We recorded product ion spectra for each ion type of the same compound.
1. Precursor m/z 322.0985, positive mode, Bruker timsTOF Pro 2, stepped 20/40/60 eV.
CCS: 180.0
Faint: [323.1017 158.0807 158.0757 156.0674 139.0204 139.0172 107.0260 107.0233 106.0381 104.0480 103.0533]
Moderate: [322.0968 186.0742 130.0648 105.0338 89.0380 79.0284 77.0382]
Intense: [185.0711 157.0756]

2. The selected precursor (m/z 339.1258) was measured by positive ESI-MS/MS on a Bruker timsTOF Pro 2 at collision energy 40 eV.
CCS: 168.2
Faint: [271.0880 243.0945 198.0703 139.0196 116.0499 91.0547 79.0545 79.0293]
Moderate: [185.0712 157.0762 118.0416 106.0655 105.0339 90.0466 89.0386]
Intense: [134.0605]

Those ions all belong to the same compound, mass 338.1178 from 322.0985 as [M+H-NH3]+, 338.1185 from 339.1258 as [M+H]+.
- Proposed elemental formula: C18H15FN4O2
- Annotate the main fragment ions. from the [M+H-NH3]+ precursor, 185.0711 C11H9N2O+; 157.0756 C10H9N2+; 105.0338 C7H5O+; 89.0380 C7H5+; 79.0284 C4H3N2+
- SMILES: NC(=O)c1ccc(NC(=O)c2ccc(Cn3cccn3)cc2)cc1F
